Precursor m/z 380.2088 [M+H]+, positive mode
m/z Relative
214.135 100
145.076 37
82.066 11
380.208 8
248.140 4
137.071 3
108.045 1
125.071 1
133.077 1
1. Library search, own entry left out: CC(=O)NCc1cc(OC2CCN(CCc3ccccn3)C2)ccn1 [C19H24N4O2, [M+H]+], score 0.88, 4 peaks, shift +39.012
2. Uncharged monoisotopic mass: 379.2008
3. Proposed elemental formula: C21H25N5O2
4. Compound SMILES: CC(=O)NCc1cc(OC2CCN(Cc3nc4ccccc4n3C)C2)ccn1
5. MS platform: Bruker timsTOF Pro 2
6. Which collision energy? 20/40/60 eV combined
7. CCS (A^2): 185.3
